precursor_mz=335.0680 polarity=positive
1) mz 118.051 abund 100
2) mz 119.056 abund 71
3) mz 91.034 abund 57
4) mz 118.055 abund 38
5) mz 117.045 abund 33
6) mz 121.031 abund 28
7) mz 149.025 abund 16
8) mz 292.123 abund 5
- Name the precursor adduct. [M+H]+
- What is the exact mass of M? 334.0599
- Predicted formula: C13H13F3N2O3S
- Assign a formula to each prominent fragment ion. 91.034 C4H5F2+
- Propose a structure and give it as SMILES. CC(Cc1nc(-c2ccc(S(C)(=O)=O)cc2)no1)C(F)(F)F
- Instrument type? Bruker timsTOF Pro 2
- Which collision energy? 60 eV
